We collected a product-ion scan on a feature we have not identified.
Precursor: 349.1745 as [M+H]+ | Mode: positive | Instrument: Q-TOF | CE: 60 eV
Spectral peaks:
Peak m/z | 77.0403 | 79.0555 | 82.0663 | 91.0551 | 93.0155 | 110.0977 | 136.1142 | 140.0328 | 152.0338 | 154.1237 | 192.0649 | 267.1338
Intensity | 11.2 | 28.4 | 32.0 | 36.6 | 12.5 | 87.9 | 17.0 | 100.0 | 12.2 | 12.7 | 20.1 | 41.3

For [M+H]+ the neutral molecule weighs 349.1745 - 1.0073 = 348.1672.
55 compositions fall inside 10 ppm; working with C16H23F3N2O3 (+3.3 ppm; RDBE 5).
Top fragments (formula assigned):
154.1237 C9H16NO+, loss of C7H8F3NO2
140.0328 C4H5F3NO+, loss of C12H19NO2
110.0977 C7H12N+, loss of C9H12F3NO3
82.0663 C5H8N+, loss of C11H16F3NO3
Product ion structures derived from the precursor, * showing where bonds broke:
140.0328 *CC(*)NC(=O)C(F)(F)F
82.0663 *C1CCN(*)CC1
The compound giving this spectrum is rac-N-[(2R,3S)-2-(1-cyclobutanecarbonylpiperidin-4-yl)oxolan-3-yl]-2,2,2-trifluoroacetamide, C16H23F3N2O3, SMILES O=C(C1CCC1)N1CCC(C2OCCC2NC(=O)C(F)(F)F)CC1.
